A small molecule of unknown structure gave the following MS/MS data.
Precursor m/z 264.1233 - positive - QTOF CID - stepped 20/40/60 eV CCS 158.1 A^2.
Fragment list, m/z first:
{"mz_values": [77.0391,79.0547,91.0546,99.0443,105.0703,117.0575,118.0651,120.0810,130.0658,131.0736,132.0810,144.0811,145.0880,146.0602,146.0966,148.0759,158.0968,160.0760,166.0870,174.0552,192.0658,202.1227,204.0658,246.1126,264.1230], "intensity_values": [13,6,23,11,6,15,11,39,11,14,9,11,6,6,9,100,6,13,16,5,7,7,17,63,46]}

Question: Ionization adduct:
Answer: [M+H]+
Question: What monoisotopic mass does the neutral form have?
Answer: 263.1158
Question: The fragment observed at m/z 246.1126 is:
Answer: C14H16NO3+
Question: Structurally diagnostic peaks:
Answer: 77.0391 = phenyl
Question: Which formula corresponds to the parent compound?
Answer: C14H17NO4
Question: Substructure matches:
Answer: carboxylic acid, amide, benzene ring
Question: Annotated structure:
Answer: Cc1c(C(=O)O)cccc1N(C)C(=O)C1CCOC1
